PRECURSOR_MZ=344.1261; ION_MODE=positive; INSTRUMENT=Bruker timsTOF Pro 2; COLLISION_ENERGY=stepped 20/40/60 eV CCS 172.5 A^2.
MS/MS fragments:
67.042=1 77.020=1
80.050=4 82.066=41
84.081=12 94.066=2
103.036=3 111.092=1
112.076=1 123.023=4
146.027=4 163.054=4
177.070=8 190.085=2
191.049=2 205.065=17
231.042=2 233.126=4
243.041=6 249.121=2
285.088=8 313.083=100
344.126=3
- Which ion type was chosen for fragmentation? [M+H]+
- Monoisotopic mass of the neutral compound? 343.1177
- Which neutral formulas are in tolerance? C12H18ClF4N5 (+0.4 ppm), C12H23FNO7P (-2.3 ppm), C12H20F3N3O3S (+3.1 ppm), C18H21N3S2 (+3.3 ppm), C13H26ClNO5S (-9.3 ppm); 68 CHNOPSFCl formulas within 10 ppm
- Chemical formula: C12H20F3N3O3S
- For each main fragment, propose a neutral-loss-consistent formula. 313.083 C11H16F3N2O3S+; 285.088 C10H16F3N2O2S+; 205.065 C7H13N2O3S+; 84.081 C5H10N+; 82.066 C5H8N+
- Substructures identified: amide; sulfonamide; piperidine; trifluoromethyl
- Canonical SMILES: CNS(=O)(=O)N1CCC(C(=O)NC(C2CC2)C(F)(F)F)CC1
